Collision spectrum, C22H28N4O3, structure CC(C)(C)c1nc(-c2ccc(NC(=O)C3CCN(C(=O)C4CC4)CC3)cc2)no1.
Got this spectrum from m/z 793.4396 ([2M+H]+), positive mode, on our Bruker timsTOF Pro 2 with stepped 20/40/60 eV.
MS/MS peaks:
112.076 = 14 (C6H10NO+); 152.107 = 6 (C9H14NO+); 180.103 = 19 (C10H14NO2+); 313.167 = 6 (C17H21N4O2+); 329.198 = 4 (C18H25N4O2+); 397.225 = 100 (C22H29N4O3+)
CCS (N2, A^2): 291.1
